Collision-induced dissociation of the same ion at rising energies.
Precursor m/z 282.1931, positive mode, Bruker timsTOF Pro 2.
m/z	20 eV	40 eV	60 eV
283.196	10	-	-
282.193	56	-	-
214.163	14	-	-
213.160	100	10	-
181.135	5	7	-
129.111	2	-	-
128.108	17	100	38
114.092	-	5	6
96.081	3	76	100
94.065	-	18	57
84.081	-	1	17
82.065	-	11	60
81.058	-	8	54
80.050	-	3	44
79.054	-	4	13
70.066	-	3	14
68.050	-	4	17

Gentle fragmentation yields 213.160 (C11H21N2O2+) as the main ion, while stronger fragmentation makes 96.081 (C6H10N+) the main ion.
adduct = [M+H]+
fragments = 213.160 C11H21N2O2+, 128.108 C7H14NO+, 96.081 C6H10N+, 94.065 C6H8N+, 84.081 C5H10N+, 82.065 C5H8N+, 81.058 C5H7N+, 80.050 C5H6N+
formula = C13H23N5O2
smiles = COC1CC(CN(C)C(=O)CCn2cncn2)N(C)C1
